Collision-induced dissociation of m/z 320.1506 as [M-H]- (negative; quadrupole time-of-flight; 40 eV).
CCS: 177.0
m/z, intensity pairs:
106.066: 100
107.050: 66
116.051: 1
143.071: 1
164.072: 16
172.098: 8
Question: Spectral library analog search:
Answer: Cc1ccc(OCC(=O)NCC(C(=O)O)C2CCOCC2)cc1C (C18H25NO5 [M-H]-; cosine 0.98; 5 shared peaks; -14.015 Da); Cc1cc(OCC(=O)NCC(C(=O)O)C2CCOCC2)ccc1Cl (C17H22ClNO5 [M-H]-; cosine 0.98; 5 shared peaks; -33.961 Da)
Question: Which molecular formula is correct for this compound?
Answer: C17H23NO5
Question: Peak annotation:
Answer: 172.098 C8H14NO3-, 164.072 C9H10NO2-, 107.050 C7H7O-, 106.066 C7H8N-
Question: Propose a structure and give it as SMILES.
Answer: Cc1ccccc1OCC(=O)NCC(C(=O)O)C1CCOCC1
